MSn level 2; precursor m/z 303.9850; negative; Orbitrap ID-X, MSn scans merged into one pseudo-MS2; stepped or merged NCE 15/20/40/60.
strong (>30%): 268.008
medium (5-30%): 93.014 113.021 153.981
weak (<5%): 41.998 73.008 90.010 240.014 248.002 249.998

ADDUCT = [M+Cl]-
NEUTRAL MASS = 269.0167
PRECURSOR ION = C11H6Cl2F2N3O-
FRAGMENTS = 268.008 C11H5ClF2N3O-, 153.981 C5HClN3O-, 113.021 C6H3F2-, 93.014 C6H2F-, 73.008 C6H-
DIAGNOSTIC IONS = 41.998 = cyanate
FORMULA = C11H6ClF2N3O
SMILES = O=C(Nc1cnc(Cl)nc1)c1ccc(F)c(F)c1
